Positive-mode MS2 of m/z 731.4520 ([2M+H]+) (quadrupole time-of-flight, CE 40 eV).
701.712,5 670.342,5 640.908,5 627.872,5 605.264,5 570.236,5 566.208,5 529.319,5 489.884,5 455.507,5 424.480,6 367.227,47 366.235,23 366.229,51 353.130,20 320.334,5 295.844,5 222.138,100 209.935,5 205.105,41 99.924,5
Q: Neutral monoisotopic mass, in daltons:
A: 365.2216
Q: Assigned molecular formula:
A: C21H27N5O
Q: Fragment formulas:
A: 366.229 C21H28N5O+
Q: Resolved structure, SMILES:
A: CC1CCC(NC(=O)NC2CCN(c3cccnn3)CC2)c2ccccc21
